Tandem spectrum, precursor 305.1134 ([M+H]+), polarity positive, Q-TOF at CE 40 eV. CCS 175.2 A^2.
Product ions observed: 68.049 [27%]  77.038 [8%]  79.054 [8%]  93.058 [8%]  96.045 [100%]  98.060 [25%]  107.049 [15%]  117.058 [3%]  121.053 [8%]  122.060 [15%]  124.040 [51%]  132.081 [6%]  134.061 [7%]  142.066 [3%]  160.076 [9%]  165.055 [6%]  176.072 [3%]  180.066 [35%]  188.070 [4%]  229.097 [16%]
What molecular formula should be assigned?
C15H16N2O5
Structure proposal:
Cc1nc(C)c(C(=O)Nc2ccc(OCC(=O)O)cc2C)o1
